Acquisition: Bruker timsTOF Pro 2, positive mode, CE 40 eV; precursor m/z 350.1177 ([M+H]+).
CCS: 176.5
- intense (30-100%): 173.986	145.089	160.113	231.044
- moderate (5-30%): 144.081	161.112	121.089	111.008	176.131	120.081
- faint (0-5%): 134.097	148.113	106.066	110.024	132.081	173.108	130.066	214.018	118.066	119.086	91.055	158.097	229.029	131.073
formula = C16H19N3O4S
fragments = 176.131 C11H16N2+, 173.986 C5H4NO4S+, 160.113 C11H14N+, 145.089 C10H11N+, 144.081 C10H10N+, 134.097 C9H12N+, 121.089 C8H11N+, 120.081 C8H10N+
smiles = CC1CN(C)c2ccccc2CN1C(=O)c1ccc(S(N)(=O)=O)o1
